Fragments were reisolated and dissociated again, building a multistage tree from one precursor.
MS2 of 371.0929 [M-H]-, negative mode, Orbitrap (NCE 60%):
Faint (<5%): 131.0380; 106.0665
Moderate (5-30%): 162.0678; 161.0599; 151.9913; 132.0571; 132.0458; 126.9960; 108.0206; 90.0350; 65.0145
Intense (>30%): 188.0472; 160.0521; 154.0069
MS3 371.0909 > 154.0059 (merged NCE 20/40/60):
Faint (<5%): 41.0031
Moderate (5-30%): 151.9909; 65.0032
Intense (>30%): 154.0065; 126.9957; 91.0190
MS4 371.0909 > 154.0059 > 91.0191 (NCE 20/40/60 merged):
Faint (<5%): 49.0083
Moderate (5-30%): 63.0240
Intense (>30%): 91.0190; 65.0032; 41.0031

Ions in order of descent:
C18H16ClN4O3- -(C11H11N3O2)-> C7H5ClNO- -(CH2ClN)-> C6H3O-
Question: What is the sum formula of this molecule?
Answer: C18H17ClN4O3
Question: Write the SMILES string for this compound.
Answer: c1(Cl)cccc2c1OCCC2NC(=O)Cc1c(C)nc2cc[nH]n2c1=O
